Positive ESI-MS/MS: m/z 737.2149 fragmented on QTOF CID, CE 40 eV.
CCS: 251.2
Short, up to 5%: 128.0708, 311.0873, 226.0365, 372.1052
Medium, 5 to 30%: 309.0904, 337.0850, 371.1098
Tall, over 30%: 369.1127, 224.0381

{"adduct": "[2M+H]+", "neutral_mass": "368.1042", "formula": "C16H20N2O6S", "fragments": "337.0850 C15H17N2O5S+, 309.0904 C14H17N2O4S+, 224.0381 C10H10NO3S+, 128.0708 C6H10NO2+", "name": "methyl (2S,4S)-1-[3-(1,1-dioxo-1lambda6,2-thiazolidin-2-yl)benzoyl]-4-hydroxypyrrolidine-2-carboxylate", "smiles": "COC(=O)C1CC(O)CN1C(=O)c1cccc(N2CCCS2(=O)=O)c1"}
